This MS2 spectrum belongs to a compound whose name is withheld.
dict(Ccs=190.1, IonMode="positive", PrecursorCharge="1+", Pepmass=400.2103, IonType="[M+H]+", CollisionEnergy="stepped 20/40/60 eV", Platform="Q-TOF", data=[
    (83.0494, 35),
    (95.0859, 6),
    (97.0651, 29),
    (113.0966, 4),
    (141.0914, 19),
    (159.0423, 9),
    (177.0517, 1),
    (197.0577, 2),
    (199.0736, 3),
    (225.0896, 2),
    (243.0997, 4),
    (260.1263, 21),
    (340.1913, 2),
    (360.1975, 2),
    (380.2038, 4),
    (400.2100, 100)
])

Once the [M+H]+ adduct is accounted for, M = 400.2103 - 1.0073 = 399.2030 Da.
Taking C21H28F3NO3 from the 66 candidates at 10 ppm (+2.2 ppm error, RDBE 7).
Fragment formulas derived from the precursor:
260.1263 C13H17F3NO+, loss of C8H12O2
159.0423 C8H6F3+, loss of C13H23NO3
141.0914 C8H13O2+, loss of C13H16F3NO
113.0966 C7H13O+, loss of C14H16F3NO2
97.0651 C6H9O+, loss of C15H20F3NO2
95.0859 C7H11+, loss of C14H18F3NO3
83.0494 C5H7O+, loss of C16H22F3NO2
Structure: CC(C(=O)NCC1(c2cccc(C(F)(F)F)c2)CCOCC1)C1CCOCC1 (C21H28F3NO3).
Can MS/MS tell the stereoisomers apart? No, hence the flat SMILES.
